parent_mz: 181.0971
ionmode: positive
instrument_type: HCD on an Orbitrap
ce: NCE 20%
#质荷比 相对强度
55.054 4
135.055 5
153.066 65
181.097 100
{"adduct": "[M+H]+", "formula": "C9H12N2O2", "smiles": "O=C(O)c1cn(C)nc1C1CCC1"}
